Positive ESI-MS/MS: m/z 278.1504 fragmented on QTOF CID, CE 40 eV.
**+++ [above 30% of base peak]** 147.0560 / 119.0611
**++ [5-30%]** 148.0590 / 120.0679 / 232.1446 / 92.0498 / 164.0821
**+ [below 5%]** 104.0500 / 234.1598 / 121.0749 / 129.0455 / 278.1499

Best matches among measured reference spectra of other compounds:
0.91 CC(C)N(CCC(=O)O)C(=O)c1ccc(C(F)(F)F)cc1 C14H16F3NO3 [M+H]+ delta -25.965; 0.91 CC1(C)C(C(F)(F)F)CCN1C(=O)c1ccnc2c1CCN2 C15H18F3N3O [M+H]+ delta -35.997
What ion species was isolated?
[M+H]+
Neutral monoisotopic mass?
277.1426
Assigned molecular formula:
C14H19N3O3
Main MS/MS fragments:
232.1446 C13H18N3O+; 147.0560 C8H7N2O+; 119.0611 C7H7N2+
Which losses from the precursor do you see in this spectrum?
CH2O2 (formic acid (or H2O + CO)) to 232.1446
SMILES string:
CC(C)CC(NC(=O)c1ccnc2c1CCN2)C(=O)O
